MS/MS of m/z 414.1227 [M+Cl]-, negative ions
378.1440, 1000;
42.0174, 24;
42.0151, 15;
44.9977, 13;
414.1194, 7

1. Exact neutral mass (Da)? 379.1532
2. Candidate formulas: C21H21N3O4 (+0.2 ppm), C19H26NO5P (-4.1 ppm), C10H23F2N5O8 (+4.8 ppm); 46 CHNOPSFCl formulas within 5 ppm
3. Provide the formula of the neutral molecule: C21H21N3O4
4. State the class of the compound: Organoheterocyclic compounds > Diazanaphthalenes > Benzodiazines
5. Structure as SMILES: C#Cc1cccc(Nc2ncnc3cc(OCCOC)c(OCCO)cc23)c1
6. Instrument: Orbitrap ID-X
7. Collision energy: NCE 15
